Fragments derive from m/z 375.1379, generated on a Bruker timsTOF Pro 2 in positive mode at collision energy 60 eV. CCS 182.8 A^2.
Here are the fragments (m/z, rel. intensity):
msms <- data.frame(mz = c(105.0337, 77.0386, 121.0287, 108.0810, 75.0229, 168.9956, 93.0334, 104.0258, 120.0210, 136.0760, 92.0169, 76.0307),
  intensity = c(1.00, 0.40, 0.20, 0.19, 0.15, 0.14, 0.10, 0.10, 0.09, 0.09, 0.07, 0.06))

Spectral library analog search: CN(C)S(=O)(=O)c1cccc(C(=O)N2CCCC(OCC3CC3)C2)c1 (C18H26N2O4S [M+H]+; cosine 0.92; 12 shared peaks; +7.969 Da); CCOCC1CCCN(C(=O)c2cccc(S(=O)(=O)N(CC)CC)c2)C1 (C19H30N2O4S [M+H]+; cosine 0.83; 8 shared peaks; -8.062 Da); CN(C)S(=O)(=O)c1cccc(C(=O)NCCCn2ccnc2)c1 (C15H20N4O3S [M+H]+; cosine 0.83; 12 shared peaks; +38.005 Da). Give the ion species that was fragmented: [M+H]+. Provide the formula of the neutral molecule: C19H22N2O4S. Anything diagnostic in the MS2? 105.0337 = benzoyl, 77.0386 = phenyl. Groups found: amide; methoxy; sulfonamide; benzene ring. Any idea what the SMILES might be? COC1Cc2ccccc2N(C(=O)c2cccc(S(=O)(=O)N(C)C)c2)C1. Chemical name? 3-(3-methoxy-1,2,3,4-tetrahydroquinoline-1-carbonyl)-N,N-dimethylbenzene-1-sulfonamide.
